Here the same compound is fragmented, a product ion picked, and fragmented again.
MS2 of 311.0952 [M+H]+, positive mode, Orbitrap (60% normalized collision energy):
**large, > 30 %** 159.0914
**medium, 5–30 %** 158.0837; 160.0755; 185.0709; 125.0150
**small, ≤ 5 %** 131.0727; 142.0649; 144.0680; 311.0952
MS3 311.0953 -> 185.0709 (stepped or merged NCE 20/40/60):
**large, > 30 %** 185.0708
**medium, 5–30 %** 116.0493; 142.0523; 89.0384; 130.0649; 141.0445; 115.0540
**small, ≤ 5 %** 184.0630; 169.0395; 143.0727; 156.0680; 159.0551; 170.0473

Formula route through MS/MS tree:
C18H16ClN2O+ -(C7H7Cl)-> C11H9N2O+
1. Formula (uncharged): C18H15ClN2O
2. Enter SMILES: Cc1ccc2c(NC(=O)Cc3ccc(Cl)cc3)cccc2n1
